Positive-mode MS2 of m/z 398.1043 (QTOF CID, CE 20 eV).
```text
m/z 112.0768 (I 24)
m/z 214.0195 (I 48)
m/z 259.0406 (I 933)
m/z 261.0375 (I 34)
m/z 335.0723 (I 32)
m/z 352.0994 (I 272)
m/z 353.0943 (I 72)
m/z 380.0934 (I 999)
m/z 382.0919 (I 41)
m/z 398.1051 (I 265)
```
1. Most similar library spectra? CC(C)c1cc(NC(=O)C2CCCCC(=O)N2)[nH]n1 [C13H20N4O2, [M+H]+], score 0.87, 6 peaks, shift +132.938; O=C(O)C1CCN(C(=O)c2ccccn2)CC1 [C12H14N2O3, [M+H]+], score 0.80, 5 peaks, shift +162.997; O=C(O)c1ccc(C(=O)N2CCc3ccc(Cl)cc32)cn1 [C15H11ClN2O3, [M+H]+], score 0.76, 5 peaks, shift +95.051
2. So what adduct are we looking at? [M+H]+
3. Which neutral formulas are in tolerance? C25H11N5O (+1.7 ppm), C18H21Cl2N3O3 (+2.6 ppm), C10H17F5N5O4P (+8.0 ppm); 175 CHNOPSFCl formulas within 10 ppm
4. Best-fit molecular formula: C18H21Cl2N3O3
5. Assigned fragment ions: 380.0934 C18H20Cl2N3O2+, 352.0994 C17H20Cl2N3O+, 335.0723 C17H17Cl2N2O+, 259.0406 C11H13Cl2N2O+, 214.0195 C10H10Cl2N+
6. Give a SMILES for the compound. O=C1CCCCC(C(=O)NC2CCCN(c3ccc(Cl)cc3Cl)C2=O)N1
